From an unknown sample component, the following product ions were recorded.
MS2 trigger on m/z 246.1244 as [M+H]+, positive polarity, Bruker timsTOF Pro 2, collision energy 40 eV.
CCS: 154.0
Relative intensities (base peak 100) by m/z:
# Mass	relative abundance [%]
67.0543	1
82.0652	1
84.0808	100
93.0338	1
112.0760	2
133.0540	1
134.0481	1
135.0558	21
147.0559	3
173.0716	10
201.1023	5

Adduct [M+H]+ -> M = 246.1244 - 1.0073 = 245.1171 Da
We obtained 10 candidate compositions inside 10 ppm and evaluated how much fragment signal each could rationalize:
C10H16FN3O3 -1.8 ppm, 72%
C13H15N3O2 +2.8 ppm, 96%
C11H20NO3P -3.9 ppm, 71%
Fragments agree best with C13H15N3O2, which has 8 rings plus double bonds and a +2.8 ppm error.
The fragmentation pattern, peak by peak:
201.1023 C12H13N2O+, loss of formamide (or NH3 + CO) (CH3NO)
173.0716 C10H9N2O+, loss of C3H7NO
135.0558 C7H7N2O+, loss of C6H9NO
84.0808 C5H10N+, loss of C8H6N2O2
Taken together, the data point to O=C1NCCCCC1Nc1nc2ccccc2o1 (C13H15N3O2).
